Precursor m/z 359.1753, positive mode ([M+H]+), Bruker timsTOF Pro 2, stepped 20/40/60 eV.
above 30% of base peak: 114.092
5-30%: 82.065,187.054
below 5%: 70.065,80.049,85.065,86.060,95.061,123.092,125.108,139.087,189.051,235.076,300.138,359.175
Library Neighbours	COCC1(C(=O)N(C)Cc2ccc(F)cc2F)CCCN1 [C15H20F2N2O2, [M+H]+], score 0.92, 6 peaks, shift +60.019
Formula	C15H26N4O4S
Rdbe	5
Groups	amide; methoxy; sulfonamide; pyrrolidine; pyrazole
Smiles	CCn1nc(C)c(S(=O)(=O)N2CCCC2(COC)C(=O)NC)c1C
